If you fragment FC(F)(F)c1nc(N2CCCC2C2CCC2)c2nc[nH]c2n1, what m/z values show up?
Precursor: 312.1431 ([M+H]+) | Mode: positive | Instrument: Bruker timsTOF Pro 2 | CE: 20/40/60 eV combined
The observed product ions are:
312.1442 (I=100.0) <C14H17F3N5+>, 204.0499 (I=16.5) <C6H5F3N5+>, 216.0498 (I=13.3) <C7H5F3N5+>, 119.0357 (I=9.9) <C5H3N4+>, 184.0436 (I=9.6) <C6H4F2N5+>, 196.0437 (I=7.9) <C7H4F2N5+>, 169.0326 (I=7.4) <C6H3F2N4+>, 67.0546 (I=6.0) <C5H7+>, 81.0702 (I=4.7) <C6H9+>, 284.1119 (I=4.4) <C12H13F3N5+>, 79.0546 (I=4.0) <C6H7+>, 109.1013 (I=2.7) <C8H13+>
